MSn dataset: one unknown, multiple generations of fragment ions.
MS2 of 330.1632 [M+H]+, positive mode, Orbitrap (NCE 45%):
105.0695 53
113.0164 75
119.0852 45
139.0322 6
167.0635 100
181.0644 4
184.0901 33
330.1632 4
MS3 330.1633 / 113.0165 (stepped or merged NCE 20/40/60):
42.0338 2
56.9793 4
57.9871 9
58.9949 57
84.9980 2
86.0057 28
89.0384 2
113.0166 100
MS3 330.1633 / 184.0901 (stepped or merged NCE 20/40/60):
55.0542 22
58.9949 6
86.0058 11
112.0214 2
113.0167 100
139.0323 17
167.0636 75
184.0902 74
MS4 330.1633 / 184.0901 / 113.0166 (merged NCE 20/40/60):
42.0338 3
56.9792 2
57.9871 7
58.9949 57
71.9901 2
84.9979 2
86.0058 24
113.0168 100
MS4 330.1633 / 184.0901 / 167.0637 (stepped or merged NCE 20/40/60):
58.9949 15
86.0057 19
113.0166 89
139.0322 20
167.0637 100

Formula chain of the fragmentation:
C18H24N3OS+, minus C14H19NO gives C4H5N2S+
C18H24N3OS+, minus C10H10O gives C8H14N3S+, minus C4H9N gives C4H5N2S+
C18H24N3OS+, minus C10H10O gives C8H14N3S+, minus H3N gives C8H11N2S+
Formula	C18H23N3OS
Smiles	Cc1ccccc1CCC(=O)NC1CCN(c2nccs2)CC1
